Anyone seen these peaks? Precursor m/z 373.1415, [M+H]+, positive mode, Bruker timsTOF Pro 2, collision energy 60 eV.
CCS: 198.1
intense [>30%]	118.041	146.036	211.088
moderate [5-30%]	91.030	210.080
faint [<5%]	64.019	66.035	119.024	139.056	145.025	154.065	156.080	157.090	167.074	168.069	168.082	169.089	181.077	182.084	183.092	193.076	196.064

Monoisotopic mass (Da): 372.1335. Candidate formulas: C20H16N6O2 (+2.0 ppm), C14H23F3N2O4S (+3.1 ppm), C11H23Cl2FN8O (-3.7 ppm), C16H22ClFN4O3 (-6.0 ppm), C13H21FN8S2 (+7.4 ppm); 106 CHNOPSFCl formulas within 10 ppm. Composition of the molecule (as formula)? C20H16N6O2. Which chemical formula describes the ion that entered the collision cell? C20H17N6O2+. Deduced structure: c1cc(C)c(NC(=O)c2ccnc3c(C(N)=O)cnn23)cc1-c1ccncc1.
